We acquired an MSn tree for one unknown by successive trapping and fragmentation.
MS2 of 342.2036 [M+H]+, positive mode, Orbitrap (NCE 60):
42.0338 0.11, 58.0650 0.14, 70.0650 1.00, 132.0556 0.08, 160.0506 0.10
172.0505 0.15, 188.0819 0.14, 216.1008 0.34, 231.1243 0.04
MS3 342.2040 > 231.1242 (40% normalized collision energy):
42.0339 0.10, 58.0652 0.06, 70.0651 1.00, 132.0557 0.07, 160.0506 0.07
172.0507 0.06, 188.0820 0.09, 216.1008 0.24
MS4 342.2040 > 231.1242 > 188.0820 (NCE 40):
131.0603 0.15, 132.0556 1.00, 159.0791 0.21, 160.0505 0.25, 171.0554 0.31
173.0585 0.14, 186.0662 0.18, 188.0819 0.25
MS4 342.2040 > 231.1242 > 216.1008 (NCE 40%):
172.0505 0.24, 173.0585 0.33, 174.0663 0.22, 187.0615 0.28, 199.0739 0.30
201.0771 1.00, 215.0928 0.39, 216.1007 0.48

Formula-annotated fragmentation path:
C17H24N7O+ -(C5H9N3)-> C12H15N4O+ -(C2H5N)-> C10H10N3O+
C17H24N7O+ -(C5H9N3)-> C12H15N4O+ -(CH3)-> C11H12N4O+
FORMULA	C17H23N7O
SMILES	CC(C)c1n[nH]c(CN2CCN(c3cccc4[nH]c(=O)[nH]c34)CC2)n1
